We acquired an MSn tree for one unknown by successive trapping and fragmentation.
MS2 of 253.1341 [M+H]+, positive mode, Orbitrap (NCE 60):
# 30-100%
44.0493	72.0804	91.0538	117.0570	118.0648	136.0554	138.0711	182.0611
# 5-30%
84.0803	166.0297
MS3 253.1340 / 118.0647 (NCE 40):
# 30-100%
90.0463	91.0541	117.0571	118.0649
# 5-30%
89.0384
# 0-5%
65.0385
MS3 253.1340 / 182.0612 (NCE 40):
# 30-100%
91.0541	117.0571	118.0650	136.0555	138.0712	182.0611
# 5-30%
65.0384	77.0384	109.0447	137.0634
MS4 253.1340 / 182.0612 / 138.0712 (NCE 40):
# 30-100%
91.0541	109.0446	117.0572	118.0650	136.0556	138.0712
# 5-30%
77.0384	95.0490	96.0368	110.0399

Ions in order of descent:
C13H18FN2O2+, minus C5H10FNO2 gives C8H8N+
C13H18FN2O2+, minus C4H9N gives C9H9FNO2+, minus CO2 gives C8H9FN+
Which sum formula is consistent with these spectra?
C13H17FN2O2
Top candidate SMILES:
CCN1CCN(c2ccc(C(=O)O)cc2F)CC1
